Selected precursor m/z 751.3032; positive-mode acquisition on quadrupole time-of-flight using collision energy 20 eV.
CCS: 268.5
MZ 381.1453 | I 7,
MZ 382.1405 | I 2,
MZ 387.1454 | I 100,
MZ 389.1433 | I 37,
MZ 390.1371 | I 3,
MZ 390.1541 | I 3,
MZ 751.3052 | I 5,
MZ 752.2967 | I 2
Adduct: [2M+Na]+
Formula: C19H25ClN2O3
